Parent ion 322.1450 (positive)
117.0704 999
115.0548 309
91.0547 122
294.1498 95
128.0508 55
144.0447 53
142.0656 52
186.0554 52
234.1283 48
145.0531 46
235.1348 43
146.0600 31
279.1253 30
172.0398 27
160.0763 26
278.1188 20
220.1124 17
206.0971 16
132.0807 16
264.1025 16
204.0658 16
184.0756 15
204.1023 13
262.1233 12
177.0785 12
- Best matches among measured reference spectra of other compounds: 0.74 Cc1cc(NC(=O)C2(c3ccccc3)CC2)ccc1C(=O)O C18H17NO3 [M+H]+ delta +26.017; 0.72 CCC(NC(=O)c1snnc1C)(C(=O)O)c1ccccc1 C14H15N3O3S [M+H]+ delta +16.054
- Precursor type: [M+H]+
- Composition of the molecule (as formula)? C20H19NO3
- Which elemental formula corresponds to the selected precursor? C20H20NO3+
- Neutral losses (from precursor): CO (carbon monoxide) to 294.1498
- SMILES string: COC(=O)c1ccc2c(c1)CCN2C(=O)C1(c2ccccc2)CC1
- MS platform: Bruker timsTOF Pro 2
- Energy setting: 40 eV
